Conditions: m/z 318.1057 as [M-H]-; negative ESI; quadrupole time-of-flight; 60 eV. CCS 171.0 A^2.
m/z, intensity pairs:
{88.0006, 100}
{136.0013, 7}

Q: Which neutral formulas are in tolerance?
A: C11H21N5O2S2 (-2.2 ppm), C13H16F3N3O3 (-4.4 ppm), C11H24ClFNO4P (+4.5 ppm), C9H18N7O4P (-8.8 ppm); 52 CHNOPSFCl formulas within 10 ppm
Q: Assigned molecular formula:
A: C13H16F3N3O3
Q: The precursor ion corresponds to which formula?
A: C13H15F3N3O3-
Q: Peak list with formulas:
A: 136.0013 C4HF3NO-; 88.0006 C3F2N-
Q: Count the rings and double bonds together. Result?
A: 6
Q: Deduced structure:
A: O=C(CNC(=O)c1ncoc1C(F)(F)F)NC1CCCCC1
